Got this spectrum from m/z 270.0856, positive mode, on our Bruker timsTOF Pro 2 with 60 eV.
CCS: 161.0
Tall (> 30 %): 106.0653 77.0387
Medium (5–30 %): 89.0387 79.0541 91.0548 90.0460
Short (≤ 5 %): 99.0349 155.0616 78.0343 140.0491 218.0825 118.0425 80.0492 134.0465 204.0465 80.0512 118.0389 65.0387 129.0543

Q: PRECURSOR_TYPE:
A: [M+H]+
Q: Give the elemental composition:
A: C12H10F3N3O
Q: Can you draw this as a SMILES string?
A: NC(=O)c1ccc(Cn2ccc(C(F)(F)F)n2)cc1
Q: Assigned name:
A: 4-{[3-(trifluoromethyl)-1H-pyrazol-1-yl]methyl}benzamide
